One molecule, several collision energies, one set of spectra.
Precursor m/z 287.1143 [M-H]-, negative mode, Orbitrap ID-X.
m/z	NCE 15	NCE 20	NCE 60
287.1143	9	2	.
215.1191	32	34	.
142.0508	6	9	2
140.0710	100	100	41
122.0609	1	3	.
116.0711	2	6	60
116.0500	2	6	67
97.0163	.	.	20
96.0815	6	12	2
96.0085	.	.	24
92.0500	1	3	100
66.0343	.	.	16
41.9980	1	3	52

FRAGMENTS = 116.0711 C5H10NO2-; 41.9980 CNO-
FORMULA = C14H16N4O3
SMILES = CC(C)C(NC(=O)c1cn(-c2ccccc2)nn1)C(=O)O
